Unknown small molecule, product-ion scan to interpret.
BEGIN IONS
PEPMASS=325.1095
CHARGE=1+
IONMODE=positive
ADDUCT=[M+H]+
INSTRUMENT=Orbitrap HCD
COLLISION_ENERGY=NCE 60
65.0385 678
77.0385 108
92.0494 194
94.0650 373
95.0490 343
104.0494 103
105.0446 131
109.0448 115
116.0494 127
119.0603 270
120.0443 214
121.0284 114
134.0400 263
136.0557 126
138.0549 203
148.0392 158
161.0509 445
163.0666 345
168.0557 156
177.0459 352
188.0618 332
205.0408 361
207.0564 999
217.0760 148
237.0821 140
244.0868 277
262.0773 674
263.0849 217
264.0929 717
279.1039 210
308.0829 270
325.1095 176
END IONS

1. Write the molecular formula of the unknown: C17H13FN4O2
2. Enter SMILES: c1(Nc2ccccc2)ncc(F)c(Nc2ccccc2C(=O)O)n1
